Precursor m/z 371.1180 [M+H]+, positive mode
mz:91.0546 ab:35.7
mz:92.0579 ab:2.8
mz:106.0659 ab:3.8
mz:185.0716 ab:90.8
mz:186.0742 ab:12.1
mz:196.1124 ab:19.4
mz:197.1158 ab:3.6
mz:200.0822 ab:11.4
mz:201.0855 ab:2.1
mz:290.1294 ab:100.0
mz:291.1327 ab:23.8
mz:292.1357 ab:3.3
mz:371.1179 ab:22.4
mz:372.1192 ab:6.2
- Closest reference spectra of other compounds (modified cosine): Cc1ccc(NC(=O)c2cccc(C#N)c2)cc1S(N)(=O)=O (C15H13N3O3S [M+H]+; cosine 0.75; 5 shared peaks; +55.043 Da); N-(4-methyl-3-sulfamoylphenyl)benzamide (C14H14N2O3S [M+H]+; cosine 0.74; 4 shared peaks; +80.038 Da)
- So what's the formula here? C18H18N4O3S
- Output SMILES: c1c(C(=O)Nc2ccc(CS(N)(=O)=O)cc2)cnn1Cc1ccccc1
- Known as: 1-benzyl-N-[4-(sulfamoylmethyl)phenyl]-1H-pyrazole-4-carboxamide
- Instrument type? Bruker timsTOF Pro 2
- Collision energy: 20 eV
- CCS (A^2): 184.0
